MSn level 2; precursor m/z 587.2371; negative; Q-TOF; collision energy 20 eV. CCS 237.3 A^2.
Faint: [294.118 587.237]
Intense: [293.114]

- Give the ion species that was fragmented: [2M-H]-
- Chemical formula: C14H18N2O5
- Precursor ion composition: C28H35N4O10-
- Label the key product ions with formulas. 293.114 C14H17N2O5-
